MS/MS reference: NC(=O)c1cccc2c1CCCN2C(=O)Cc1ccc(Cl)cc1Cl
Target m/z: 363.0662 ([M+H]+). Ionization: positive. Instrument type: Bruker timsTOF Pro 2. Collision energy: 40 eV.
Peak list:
Big peaks (above 30% of base peak) at m/z 106.066 [C7H8N+], 134.097 [C9H12N+], 158.977 [C7H5Cl2+].
Mid-size peaks (5-30%) at m/z 132.081 [C9H10N+], 149.072, 160.077 [C10H10NO+], 320.061 [C17H16Cl2NO+], 363.067 [C18H17Cl2N2O2+].
CCS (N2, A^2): 180.9
